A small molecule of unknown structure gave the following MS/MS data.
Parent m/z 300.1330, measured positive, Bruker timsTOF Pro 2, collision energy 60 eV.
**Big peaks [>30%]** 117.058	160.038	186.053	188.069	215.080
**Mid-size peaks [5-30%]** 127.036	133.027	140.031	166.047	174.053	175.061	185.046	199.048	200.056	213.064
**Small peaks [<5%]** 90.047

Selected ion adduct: [M+H]+
Which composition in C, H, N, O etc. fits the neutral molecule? C14H16F3N3O
2D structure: N1(CC(=O)NCC=C)CCc2ncc(C(F)(F)F)cc2C1
